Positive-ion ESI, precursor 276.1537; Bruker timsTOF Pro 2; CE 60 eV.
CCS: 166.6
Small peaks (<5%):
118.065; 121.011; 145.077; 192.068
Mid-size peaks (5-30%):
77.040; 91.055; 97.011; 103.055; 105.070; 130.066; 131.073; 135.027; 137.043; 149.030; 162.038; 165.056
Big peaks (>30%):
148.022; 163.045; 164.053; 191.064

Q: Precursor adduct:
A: [M+H]+
Q: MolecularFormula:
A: C15H21N3S
Q: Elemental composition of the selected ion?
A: C15H22N3S+
Q: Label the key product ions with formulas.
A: 191.064 C10H11N2S+; 164.053 C9H10NS+; 148.022 C8H6NS+
Q: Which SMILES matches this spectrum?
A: Cc1cc(C)c2nc(N3CCC(C)(N)CC3)sc2c1
Q: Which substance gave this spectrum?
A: 1-(4,6-dimethyl-1,3-benzothiazol-2-yl)-4-methylpiperidin-4-amine
